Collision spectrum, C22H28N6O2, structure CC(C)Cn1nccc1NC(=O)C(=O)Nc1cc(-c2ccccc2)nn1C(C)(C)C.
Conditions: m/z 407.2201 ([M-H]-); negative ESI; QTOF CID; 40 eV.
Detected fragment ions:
dominant (above 30% of base peak): 138.1039	158.0725 | intermediate (5-30%): 82.0417 | minor (below 5%): 214.1349	407.2197
Ion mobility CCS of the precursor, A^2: 212.9
